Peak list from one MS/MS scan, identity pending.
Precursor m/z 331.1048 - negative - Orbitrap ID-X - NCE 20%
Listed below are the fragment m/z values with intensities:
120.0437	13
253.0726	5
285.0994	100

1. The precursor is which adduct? [M+HCOO]-
2. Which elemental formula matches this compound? C14H14N4O3
3. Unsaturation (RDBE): 10
4. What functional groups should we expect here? methoxy; aniline nitrogen; nitrile; benzene ring; pyrazole
5. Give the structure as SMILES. COc1cc2c(cc1CNc1n[nH]c(C)c1C#N)OCO2
